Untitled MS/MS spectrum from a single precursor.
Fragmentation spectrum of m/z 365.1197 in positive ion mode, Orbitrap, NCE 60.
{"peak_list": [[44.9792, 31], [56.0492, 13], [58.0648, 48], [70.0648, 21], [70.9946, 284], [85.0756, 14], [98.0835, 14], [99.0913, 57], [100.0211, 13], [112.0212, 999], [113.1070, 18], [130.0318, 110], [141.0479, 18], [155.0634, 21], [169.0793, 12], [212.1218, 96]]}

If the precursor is [M+H]+, then M = 365.1197 - 1.0073 = 364.1124 Da.
Of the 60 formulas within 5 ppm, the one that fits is C17H21ClN4OS (-0.1 ppm, RDBE 9).
Assigned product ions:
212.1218 C10H18N3S+, loss of C7H4ClNO
112.0212 C5H6NS+, loss of C12H16ClN3O
99.0913 C5H11N2+, loss of C12H11ClN2OS
58.0648 C3H8N+, loss of C14H14ClN3OS
Compound: Cc1nc(CN2CCCN(C(=O)Nc3cccc(Cl)c3)CC2)cs1; Formula: C17H21ClN4OS
